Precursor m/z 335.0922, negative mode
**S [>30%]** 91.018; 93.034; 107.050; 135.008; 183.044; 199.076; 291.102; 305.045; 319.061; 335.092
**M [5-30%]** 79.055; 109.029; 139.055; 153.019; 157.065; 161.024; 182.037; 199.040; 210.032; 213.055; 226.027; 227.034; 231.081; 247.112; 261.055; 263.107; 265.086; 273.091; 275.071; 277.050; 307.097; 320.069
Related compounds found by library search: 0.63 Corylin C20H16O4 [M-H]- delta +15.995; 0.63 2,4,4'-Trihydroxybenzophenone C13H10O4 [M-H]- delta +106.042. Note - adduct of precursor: [M-H]-. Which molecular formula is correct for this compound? C20H16O5. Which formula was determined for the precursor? C20H15O5-. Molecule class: Phenylpropanoids and polyketides > Isoflavonoids. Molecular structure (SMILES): CC1(C)C=Cc2c(ccc(-c3coc4cc(O)ccc4c3=O)c2O)O1. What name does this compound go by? Glabrone. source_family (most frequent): Fabaceae. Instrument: Orbitrap ID-X. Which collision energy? NCE 60%.
